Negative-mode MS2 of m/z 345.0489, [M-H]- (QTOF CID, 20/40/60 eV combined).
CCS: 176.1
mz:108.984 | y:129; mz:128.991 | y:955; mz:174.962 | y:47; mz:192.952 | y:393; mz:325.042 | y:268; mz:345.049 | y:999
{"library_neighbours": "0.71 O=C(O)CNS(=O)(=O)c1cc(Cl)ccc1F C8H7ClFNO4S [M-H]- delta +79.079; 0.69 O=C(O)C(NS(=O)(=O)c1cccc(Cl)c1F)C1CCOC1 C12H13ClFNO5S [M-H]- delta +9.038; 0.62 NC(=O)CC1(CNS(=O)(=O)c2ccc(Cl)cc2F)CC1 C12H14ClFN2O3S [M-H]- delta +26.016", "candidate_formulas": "C21H12FO2P (+0.8 ppm), C14H16ClFN2O3S (+2.2 ppm), C13H14O11 (+7.4 ppm); 125 CHNOPSFCl formulas within 10 ppm", "formula": "C14H16ClFN2O3S", "precursor_ion": "C14H15ClFN2O3S-", "fragments": "325.042 C14H14ClN2O3S-; 128.991 C6H3ClF-; 108.984 C6H2Cl-", "name": "4-chloro-N-[2-(dimethylamino)-2-(furan-2-yl)ethyl]-2-fluorobenzene-1-sulfonamide", "smiles": "CN(C)C(CNS(=O)(=O)c1ccc(Cl)cc1F)c1ccco1"}
